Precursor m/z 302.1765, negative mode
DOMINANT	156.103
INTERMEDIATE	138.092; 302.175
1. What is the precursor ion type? [M-H]-
2. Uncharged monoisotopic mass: 303.1834
3. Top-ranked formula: C18H25NO3
4. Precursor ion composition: C18H24NO3-
5. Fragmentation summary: 156.103 C8H14NO2-; 138.092 C8H12NO-
6. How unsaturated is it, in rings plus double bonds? 7
7. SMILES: Cc1ccc(CCC(=O)N2CCCCC2CCC(=O)O)cc1
8. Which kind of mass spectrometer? Bruker timsTOF Pro 2
9. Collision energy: stepped 20/40/60 eV
10. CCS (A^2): 187.1
